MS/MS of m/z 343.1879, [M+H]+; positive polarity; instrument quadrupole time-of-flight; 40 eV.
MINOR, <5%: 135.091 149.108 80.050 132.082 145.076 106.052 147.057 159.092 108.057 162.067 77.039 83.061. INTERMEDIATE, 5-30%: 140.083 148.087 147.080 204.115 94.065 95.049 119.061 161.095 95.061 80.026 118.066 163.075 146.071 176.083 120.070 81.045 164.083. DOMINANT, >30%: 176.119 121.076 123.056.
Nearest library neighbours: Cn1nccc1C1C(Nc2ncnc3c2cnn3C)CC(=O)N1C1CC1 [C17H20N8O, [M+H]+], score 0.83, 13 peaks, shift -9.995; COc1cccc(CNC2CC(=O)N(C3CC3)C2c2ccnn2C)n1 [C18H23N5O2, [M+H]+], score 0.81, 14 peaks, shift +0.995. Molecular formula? C17H22N6O2. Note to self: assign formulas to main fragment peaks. 176.119 C10H14N3+, 148.087 C8H10N3+, 140.083 C6H10N3O+, 123.056 C6H7N2O+, 121.076 C7H9N2+. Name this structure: (4R,5R)-1-cyclopropyl-4-{[(6-methoxypyridazin-3-yl)methyl]amino}-5-(1-methyl-1H-pyrazol-5-yl)pyrrolidin-2-one. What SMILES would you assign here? COc1ccc(CNC2CC(=O)N(C3CC3)C2c2ccnn2C)nn1.
